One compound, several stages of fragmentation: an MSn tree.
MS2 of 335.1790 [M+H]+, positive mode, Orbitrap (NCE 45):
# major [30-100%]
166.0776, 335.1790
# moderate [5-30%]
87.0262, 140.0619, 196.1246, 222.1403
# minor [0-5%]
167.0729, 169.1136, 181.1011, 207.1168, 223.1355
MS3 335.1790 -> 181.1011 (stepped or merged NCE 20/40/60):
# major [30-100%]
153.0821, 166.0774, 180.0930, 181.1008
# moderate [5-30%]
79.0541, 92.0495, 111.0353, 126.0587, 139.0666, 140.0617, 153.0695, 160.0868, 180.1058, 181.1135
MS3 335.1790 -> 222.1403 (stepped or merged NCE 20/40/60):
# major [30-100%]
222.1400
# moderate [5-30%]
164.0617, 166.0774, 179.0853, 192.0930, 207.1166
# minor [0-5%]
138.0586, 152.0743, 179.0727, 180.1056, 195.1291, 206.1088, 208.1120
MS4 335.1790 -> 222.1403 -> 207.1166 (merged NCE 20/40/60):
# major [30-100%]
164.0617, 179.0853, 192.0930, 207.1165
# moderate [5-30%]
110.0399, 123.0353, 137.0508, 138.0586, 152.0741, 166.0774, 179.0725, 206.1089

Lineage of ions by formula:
C16H21F2N6+ -(C4H4FN3)-> C12H17FN3+ -(CH3)-> C11H14FN3+
{"formula": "C16H20F2N6", "smiles": "CC(C)(C)c1ncnc(N2CCN(c3ncncc3F)CC2)c1F"}
